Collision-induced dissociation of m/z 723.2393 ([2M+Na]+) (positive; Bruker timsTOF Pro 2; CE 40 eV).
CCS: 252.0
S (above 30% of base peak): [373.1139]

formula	C18H17F3N2O2
